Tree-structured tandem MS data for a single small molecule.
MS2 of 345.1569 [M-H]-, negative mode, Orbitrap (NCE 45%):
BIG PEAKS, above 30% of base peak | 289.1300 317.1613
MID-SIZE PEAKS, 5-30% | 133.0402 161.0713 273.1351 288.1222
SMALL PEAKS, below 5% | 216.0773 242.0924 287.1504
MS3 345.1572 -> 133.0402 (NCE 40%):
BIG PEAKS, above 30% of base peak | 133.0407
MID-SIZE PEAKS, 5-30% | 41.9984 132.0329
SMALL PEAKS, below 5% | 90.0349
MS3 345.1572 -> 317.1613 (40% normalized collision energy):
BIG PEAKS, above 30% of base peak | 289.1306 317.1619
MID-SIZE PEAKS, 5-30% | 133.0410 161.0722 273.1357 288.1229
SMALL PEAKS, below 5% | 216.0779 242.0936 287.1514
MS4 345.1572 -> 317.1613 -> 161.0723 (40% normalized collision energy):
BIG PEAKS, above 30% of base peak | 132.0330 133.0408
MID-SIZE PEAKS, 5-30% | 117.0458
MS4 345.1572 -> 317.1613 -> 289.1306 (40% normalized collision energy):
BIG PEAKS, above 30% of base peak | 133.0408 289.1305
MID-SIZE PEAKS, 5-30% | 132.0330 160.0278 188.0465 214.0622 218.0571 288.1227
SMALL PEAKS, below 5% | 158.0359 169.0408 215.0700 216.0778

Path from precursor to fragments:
C17H21N4O4- -(C10H16N2O3)-> C7H5N2O-
C17H21N4O4- -(CO)-> C16H21N4O3- -(C7H12N2O2)-> C9H9N2O-
C17H21N4O4- -(CO)-> C16H21N4O3- -(C2H4)-> C14H17N4O3-
Deduce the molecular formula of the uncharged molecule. C17H22N4O4
Structure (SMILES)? C(=O)(NCC1CN(C)CCO1)c1ccc2c(c1)[nH]c(=O)c(=O)n2CC
